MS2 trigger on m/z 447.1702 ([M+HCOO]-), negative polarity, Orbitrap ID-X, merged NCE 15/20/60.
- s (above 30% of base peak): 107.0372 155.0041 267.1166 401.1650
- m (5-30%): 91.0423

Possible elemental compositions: C14H27N8O2PS (+1.2 ppm), C20H26N4O3S (-1.4 ppm), C15H29F3N4OS2 (-3.7 ppm); 61 CHNOPSFCl formulas within 5 ppm. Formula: C20H26N4O3S. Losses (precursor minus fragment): CH2O2 (formic acid from the adduct) to 401.1650. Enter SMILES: CC1CC(C)CN(S(=O)(=O)c2ccc(NC(=O)NCc3cccnc3)cc2)C1.
